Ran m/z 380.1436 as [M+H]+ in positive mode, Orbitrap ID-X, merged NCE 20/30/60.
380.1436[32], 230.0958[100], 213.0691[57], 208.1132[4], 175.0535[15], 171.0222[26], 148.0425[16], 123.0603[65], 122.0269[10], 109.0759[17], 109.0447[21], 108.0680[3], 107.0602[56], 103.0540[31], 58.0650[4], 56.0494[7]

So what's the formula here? C18H22FN3O3S. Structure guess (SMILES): c1(F)ccccc1CCC(=O)N1CCCS(=O)(=O)CC1c1cnn(C)c1.
